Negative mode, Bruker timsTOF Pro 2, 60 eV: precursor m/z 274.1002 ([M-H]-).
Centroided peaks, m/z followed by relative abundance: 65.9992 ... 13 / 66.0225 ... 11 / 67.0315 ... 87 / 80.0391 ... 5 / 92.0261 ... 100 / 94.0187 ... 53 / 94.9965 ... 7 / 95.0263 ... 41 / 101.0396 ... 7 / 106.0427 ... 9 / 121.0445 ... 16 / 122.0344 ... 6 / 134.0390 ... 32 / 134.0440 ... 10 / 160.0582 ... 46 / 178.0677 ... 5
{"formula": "C14H14FN3O2", "smiles": "O=C(c1cn[nH]c1)N1CC(O)CC1c1ccc(F)cc1"}
